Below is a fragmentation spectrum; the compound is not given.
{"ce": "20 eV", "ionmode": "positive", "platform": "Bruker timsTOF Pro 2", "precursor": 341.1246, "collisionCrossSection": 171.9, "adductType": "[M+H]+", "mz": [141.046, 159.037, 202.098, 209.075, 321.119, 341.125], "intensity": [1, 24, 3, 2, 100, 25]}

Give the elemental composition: C15H18F2N4OS
Give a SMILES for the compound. Cc1cnc(C2CCN(C(=O)c3cnn(C)c3C(F)F)CC2)s1
